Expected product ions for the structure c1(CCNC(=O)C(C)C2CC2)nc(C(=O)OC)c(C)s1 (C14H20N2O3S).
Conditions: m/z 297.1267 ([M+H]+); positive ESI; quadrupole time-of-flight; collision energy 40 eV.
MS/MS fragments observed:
{"peaks": [[70.996, 4], [98.991, 9], [124.022, 4], [140.017, 7], [152.017, 100], [169.043, 6], [170.028, 3], [184.043, 3], [195.023, 19]]}
